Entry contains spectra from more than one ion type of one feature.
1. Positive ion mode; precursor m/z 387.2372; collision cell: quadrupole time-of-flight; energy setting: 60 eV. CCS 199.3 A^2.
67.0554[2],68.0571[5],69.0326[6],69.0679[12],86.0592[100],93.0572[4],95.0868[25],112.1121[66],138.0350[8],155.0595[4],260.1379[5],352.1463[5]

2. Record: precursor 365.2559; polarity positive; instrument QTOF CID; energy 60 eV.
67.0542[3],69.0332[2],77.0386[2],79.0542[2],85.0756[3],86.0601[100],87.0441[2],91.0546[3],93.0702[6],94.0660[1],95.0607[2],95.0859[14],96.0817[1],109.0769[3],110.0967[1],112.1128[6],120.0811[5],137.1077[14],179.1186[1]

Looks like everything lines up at 364.2480 from 387.2372 as [M+Na]+, 364.2486 from 365.2559 as [M+H]+ neutral.
What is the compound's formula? C19H32N4O3. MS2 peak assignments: from the [M+H]+ precursor, 137.1077 C8H13N2+, 112.1128 C7H14N+, 95.0859 C7H11+, 93.0702 C7H9+, 86.0601 C4H8NO+. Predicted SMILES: Cc1nc(C2(NC(=O)CCCNC(=O)C(C)(C)C)CCCCCC2)no1. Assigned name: 4-(2,2-dimethylpropanamido)-N-[1-(5-methyl-1,2,4-oxadiazol-3-yl)cycloheptyl]butanamide.
